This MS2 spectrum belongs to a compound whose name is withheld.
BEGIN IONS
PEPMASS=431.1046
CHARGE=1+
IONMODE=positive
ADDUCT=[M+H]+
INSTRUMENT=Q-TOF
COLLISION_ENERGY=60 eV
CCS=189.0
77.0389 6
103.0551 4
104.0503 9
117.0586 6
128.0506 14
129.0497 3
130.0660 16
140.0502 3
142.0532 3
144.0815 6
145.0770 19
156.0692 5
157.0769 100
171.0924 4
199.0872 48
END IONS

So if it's [M+H]+, the molecule itself is 431.1046 - 1.0073 = 430.0973 Da.
Formula: C21H20Cl2N4O2, +2.3 ppm, RDBE 13 (one of 304 candidates at 10 ppm).
Top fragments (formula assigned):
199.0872 C12H11N2O+, loss of C9H10Cl2N2O
171.0924 C11H11N2+, loss of C10H10Cl2N2O2
157.0769 C10H9N2+, loss of C11H12Cl2N2O2
142.0532 C9H6N2+, loss of C12H15Cl2N2O2
140.0502 C10H6N+, loss of C11H15Cl2N3O2
128.0506 C9H6N+, loss of C12H15Cl2N3O2
77.0389 C6H5+, loss of C15H16Cl2N4O2; phenyl
Substructure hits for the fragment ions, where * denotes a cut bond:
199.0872 *C(=O)CCc1cnn(-c2ccccc2)c1
171.0924 *CCc1cnn(-c2ccccc2)c1
157.0769 *Cc1cnn(-c2ccccc2)c1
142.0532 *c1cnn(-c2ccccc2)c1
Identified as CN(CC(=O)Nc1c(Cl)cccc1Cl)C(=O)CCc1cnn(-c2ccccc2)c1 (molecular formula C21H20Cl2N4O2).
